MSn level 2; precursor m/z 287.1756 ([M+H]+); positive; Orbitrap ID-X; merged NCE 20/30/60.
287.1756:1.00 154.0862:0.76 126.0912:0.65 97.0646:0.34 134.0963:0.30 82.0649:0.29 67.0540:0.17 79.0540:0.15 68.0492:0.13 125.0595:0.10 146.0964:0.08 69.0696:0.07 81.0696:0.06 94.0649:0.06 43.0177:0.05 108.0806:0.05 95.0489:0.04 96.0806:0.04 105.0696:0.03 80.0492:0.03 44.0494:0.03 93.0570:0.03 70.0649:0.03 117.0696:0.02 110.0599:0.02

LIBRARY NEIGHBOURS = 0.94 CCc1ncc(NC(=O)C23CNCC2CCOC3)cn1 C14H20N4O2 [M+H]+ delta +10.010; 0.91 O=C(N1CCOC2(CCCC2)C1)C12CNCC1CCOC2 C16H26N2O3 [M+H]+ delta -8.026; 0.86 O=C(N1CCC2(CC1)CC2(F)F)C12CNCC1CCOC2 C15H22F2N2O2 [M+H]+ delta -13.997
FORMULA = C17H22N2O2
FRAGMENTS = 154.0862 C8H12NO2+, 126.0912 C7H12NO+, 97.0646 C6H9O+
SMILES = O=C(N1CCc2ccccc2C1)C12CNCC1CCOC2
